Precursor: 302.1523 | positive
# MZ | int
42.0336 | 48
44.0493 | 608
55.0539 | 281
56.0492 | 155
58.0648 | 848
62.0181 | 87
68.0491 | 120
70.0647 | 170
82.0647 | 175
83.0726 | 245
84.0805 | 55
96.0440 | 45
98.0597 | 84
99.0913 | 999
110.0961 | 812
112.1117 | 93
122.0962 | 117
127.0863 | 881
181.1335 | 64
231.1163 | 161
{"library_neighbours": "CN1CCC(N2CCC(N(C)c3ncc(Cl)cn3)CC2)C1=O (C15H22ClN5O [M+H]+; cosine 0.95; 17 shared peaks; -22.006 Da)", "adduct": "[M+H]+", "formula": "C13H23N3O3S", "fragments": "127.0863 C6H11N2O+, 110.0961 C7H12N+, 99.0913 C5H11N2+, 58.0648 C3H8N+, 44.0493 C2H6N+", "groups": "lactam, tertiary amine, sulfonamide, piperidine", "smiles": "CN1CCC(N2CCC(NS(=O)(=O)C3CC3)CC2)C1=O", "instrument": "Orbitrap ID-X", "collision_energy": "NCE 60"}
